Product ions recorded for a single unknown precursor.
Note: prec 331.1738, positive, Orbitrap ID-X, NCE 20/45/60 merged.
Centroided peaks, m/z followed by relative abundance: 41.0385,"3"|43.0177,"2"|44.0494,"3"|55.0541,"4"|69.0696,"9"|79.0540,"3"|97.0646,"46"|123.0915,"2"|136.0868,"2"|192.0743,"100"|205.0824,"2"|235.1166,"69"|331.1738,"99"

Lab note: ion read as [M+H]+, so M = 331.1738 - 1.0073 = 330.1665 Da.
23 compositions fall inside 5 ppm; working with C15H21F3N4O (-0.7 ppm; RDBE 6).
Fragment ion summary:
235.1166 C9H14F3N4+, loss of C6H8O
192.0743 C7H9F3N3+, loss of C8H13NO
97.0646 C6H9O+, loss of C9H13F3N4
79.0540 C6H7+, loss of C9H15F3N4O
69.0696 C5H9+, loss of C10H13F3N4O
55.0541 C4H7+, loss of C11H15F3N4O
41.0385 C3H5+, loss of C12H17F3N4O
Cleavage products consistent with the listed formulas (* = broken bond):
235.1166 *N(C)Cc1nnc2n1CC(C(F)(F)F)CC2
192.0743 *c1nnc2n1CC(C(F)(F)F)CC2
97.0646 *C(=O)C1CC1(C)C
69.0696 *C1CC1(C)C
The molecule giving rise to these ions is CN(Cc1nnc2n1CC(C(F)(F)F)CC2)C(=O)C1CC1(C)C (C15H21F3N4O).
